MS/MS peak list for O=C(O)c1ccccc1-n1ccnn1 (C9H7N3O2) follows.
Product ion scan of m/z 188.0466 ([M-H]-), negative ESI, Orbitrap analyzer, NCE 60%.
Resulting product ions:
5 to 30%	68.0250 [C2H2N3-]
over 30%	40.0189 / 116.0502
